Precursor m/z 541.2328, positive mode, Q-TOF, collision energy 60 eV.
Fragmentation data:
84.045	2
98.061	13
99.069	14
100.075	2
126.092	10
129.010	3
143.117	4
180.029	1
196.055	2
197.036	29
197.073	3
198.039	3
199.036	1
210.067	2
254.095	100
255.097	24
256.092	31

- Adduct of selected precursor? [2M+H]+
- neutral_monoisotopic_mass: 270.1135
- what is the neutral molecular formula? C13H19ClN2O2
- Main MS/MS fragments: 254.095 C13H17ClNO2+, 197.036 C10H10ClO2+, 143.117 C7H15N2O+, 126.092 C7H12NO+, 98.061 C5H8NO+
- Can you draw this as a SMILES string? NCCCNC(=O)CCCOc1ccccc1Cl
